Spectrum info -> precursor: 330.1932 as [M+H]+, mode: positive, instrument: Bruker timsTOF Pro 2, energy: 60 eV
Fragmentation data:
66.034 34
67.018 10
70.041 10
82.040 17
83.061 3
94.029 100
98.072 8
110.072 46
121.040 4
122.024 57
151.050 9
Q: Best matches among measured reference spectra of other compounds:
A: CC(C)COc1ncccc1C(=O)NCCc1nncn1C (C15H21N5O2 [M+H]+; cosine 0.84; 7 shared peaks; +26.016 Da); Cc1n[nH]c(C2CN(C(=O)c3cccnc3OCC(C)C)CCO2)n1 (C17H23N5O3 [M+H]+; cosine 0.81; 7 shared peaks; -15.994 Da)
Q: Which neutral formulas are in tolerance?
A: C17H23N5O2 (+2.3 ppm), C9H27N7O4S (+4.3 ppm), C10H28FN7S2 (+8.4 ppm); 27 CHNOPSFCl formulas within 10 ppm
Q: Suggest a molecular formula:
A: C17H23N5O2
Q: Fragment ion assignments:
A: 151.050 C7H7N2O2+; 122.024 C6H4NO2+; 110.072 C5H8N3+; 98.072 C4H8N3+; 94.029 C5H4NO+; 82.040 C3H4N3+; 70.041 C2H4N3+; 66.034 C4H4N+
Q: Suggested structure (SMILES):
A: C(=O)(NCc1nncn1CC)c1ccnc(OC2CCCCC2)c1
